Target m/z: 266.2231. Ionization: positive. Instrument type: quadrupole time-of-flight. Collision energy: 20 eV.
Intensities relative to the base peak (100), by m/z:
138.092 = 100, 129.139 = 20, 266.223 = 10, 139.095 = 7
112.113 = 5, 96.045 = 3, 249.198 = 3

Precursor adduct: [M+H]+. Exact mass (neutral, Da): 265.2154. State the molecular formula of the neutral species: C15H27N3O. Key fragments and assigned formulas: 138.092 C8H12NO+, 129.139 C7H17N2+, 112.113 C7H14N+. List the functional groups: primary amine; tertiary amine; piperidine. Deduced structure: CCCc1nc(C)c(CN2CCCCC2CCN)o1. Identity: 2-{1-[(4-methyl-2-propyl-1,3-oxazol-5-yl)methyl]piperidin-2-yl}ethan-1-amine.
